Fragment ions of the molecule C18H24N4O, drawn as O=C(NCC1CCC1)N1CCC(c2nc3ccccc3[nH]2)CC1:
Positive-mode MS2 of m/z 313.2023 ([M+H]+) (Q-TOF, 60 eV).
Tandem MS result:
Intense: [119.061 [C7H7N2+] / 131.061 [C8H7N2+] / 132.069 [C8H8N2+] / 156.069 [C10H8N2+] / 157.076 [C10H9N2+] / 158.084 [C10H10N2+] / 169.077 [C11H9N2+] / 170.084 [C11H10N2+] / 185.108 [C12H13N2+]]
Moderate: [80.050 [C5H6N+] / 82.065 [C5H8N+] / 92.050 [C6H6N+] / 94.065 [C6H8N+] / 107.061 [C6H7N2+] / 143.061 [C9H7N2+] / 144.069 [C9H8N2+] / 145.077 [C9H9N2+] / 171.091 [C11H11N2+] / 183.092 [C12H11N2+] / 228.114 [C13H14N3O+]]
CCS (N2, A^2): 177.2
